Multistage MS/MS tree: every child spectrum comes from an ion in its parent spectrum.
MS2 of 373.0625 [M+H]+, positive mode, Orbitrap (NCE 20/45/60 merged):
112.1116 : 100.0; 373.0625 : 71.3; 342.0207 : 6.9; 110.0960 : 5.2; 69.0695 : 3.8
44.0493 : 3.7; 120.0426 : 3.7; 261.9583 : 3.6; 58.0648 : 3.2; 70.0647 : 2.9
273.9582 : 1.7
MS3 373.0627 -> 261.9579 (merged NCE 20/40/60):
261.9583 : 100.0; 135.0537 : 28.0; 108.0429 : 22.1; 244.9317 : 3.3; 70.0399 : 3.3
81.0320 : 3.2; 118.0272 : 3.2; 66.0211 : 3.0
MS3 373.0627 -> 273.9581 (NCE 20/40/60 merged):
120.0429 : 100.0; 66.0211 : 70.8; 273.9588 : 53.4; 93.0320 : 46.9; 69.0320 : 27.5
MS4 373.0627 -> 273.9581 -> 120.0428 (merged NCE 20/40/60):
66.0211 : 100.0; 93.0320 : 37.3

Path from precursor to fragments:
C12H18IN6+ -(C7H13N)-> C5H5IN5+
C12H18IN6+ -(C6H13N)-> C6H5IN5+
formula	C12H17IN6
smiles	CN1CCC(Cn2nc(I)c3c(N)ncnc32)CC1
